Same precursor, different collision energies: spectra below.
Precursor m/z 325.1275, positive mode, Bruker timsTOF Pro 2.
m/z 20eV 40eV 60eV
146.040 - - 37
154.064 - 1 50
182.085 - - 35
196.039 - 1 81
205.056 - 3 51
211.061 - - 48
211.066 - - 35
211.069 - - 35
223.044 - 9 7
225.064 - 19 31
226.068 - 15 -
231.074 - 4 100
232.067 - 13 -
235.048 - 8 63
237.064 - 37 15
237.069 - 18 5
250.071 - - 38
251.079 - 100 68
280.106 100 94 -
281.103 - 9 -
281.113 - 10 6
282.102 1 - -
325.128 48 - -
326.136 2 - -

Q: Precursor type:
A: [M+H]+
Q: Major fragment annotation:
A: 280.106 C14H13F3N3+; 251.079 C13H10F3N2+; 250.071 C13H9F3N2+; 237.064 C12H8F3N2+; 235.048 C12H6F3N2+; 232.067 C12H8F2N3+; 225.064 C11H8F3N2+; 211.066 C13H8FN2+
Q: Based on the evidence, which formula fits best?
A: C15H15F3N4O
Q: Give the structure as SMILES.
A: NC(=O)C1CN(c2cc(C(F)(F)F)nc3ccccc23)CCN1
